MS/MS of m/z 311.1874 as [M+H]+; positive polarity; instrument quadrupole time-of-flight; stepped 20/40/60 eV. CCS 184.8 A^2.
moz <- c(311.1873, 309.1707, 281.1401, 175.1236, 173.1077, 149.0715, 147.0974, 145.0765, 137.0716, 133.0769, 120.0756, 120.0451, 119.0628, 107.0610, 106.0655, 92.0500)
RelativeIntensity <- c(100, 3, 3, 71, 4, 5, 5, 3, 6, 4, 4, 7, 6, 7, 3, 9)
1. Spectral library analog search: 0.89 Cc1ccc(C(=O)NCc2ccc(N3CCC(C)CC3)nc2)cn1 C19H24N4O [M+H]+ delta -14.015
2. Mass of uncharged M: 310.1794
3. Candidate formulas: C15H31FOS2 (+0.3 ppm), C18H22N4O (+2.5 ppm), C13H28FN2O3P (-6.6 ppm); 23 CHNOPSFCl formulas within 10 ppm
4. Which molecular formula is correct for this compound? C18H22N4O
5. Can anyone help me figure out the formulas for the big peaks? 175.1236 C11H15N2+, 107.0610 C6H7N2+, 92.0500 C6H6N+
6. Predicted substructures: amide; pyridine; piperidine
7. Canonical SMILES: Cc1ccc(C(=O)NCc2ccc(N3CCCCC3)nc2)cn1
